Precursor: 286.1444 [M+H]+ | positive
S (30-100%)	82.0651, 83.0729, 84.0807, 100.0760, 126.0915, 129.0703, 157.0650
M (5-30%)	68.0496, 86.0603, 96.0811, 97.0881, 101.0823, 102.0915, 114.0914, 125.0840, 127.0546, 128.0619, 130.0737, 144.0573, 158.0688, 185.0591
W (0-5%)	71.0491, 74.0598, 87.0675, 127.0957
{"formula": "C17H19NO3", "fragments": "157.0650 C11H9O+, 129.0703 C10H9+, 83.0729 C5H9N+", "smiles": "O=C(COc1cccc2ccccc12)N1CCCC(O)C1", "instrument": "Bruker timsTOF Pro 2", "collision_energy": "40 eV", "ccs": "169.3"}
